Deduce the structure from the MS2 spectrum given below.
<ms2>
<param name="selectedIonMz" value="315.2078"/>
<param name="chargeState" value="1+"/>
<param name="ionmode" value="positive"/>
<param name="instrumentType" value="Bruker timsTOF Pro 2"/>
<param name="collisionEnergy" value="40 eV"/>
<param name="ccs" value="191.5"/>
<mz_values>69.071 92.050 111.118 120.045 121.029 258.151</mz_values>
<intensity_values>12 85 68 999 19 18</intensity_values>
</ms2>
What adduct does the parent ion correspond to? [M+H]+
Proposed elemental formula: C19H26N2O2
In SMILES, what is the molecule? CC1(C)CCC(C(=O)Nc2ccc(C(=O)NC3CC3)cc2)CC1
